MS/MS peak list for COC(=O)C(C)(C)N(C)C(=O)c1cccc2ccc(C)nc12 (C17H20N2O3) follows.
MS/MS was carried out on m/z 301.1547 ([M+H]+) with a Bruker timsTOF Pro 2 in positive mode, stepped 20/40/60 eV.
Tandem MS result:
minor (≤ 5 %) | 116.050; 140.050 [C10H6N+]; 141.058 [C10H7N+]; 301.155 [C17H21N2O3+]
intermediate (5–30 %) | 142.066 [C10H8N+]; 241.134 [C15H17N2O+]; 269.129 [C16H17N2O2+]
dominant (> 30 %) | 115.055; 170.061 [C11H8NO+]
